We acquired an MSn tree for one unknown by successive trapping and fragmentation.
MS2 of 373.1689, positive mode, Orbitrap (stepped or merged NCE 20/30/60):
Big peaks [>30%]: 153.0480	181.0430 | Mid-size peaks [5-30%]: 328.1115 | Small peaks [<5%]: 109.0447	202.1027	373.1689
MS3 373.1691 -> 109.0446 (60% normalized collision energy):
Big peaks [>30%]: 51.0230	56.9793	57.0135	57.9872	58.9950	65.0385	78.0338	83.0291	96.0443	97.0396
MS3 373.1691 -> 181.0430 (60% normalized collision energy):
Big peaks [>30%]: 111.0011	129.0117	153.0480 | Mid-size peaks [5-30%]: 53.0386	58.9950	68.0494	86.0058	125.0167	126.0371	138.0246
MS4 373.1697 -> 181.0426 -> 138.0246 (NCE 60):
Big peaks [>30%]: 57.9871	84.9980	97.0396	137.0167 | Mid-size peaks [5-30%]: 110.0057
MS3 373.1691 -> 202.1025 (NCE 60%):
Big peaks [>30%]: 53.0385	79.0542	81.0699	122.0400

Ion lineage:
C19H25N4O2S+ -(C11H16N2O)-> C8H9N2OS+ -(C2H3O)-> C6H6N2S+
What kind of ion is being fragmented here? [M+H]+
Q: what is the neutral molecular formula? C19H24N4O2S
Identify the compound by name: N,N-dimethyl-3-phenyl-2-{[1-(1,3-thiazol-2-yl)pyrrolidin-2-yl]formamido}propanamide
Assigned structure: CN(C)C(=O)C(Cc1ccccc1)NC(=O)C1CCCN1c1nccs1
